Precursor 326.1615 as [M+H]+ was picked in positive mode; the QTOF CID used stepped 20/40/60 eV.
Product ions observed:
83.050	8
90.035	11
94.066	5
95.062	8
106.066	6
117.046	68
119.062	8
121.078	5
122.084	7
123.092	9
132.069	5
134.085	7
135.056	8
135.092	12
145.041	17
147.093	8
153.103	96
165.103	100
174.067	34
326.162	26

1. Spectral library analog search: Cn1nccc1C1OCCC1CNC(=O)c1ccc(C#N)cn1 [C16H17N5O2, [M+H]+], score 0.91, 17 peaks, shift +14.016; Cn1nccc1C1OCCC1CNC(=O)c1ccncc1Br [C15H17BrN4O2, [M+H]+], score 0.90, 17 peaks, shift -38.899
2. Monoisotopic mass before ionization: 325.1539
3. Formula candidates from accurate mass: C17H19N5O2 (+1.1 ppm), C12H22F3N5S (-1.8 ppm), C14H20FN5O3 (-2.4 ppm), C15H24N3O3P (-4.0 ppm), C10H24N5O5P (+8.4 ppm); 30 CHNOPSFCl formulas within 10 ppm
4. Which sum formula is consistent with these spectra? C17H19N5O2
5. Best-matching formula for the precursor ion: C17H20N5O2+
6. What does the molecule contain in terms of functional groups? amide, nitrile, pyridine, pyrazole
7. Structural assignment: Cc1nc(C(=O)NCC2CCOC2c2ccnn2C)ccc1C#N
